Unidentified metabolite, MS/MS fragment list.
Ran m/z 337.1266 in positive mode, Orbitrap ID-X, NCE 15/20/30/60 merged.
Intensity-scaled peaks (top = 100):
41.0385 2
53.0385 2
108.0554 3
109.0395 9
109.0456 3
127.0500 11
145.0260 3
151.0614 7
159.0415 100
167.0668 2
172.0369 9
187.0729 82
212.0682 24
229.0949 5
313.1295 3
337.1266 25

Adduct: [M+H]+
Neutral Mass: 336.1198
Precursor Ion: C16H16F3N4O+
Fragments: 187.0729 C10H10F3+; 151.0614 C6H7N4O+; 109.0395 C5H5N2O+
Formula: C16H15F3N4O
Rdbe: 10
Smiles: c1c(-c2nc(C(C)(C)c3cccc(C(F)(F)F)c3)no2)n[nH]c1C
